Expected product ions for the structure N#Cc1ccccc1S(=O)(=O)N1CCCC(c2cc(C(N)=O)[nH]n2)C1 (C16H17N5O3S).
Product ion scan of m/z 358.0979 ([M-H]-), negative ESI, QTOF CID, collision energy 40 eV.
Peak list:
102.036 Th, 1000 <C7H4N->
117.046 Th, 309 <C7H5N2->
118.030 Th, 25 <C7H4NO->
121.076 Th, 48 <C7H9N2->
141.046 Th, 206
165.996 Th, 206 <C7H4NO2S->
181.008 Th, 221 <C7H5N2O2S->
182.072 Th, 337
225.077 Th, 46
225.084 Th, 24
Collision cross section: 172.9
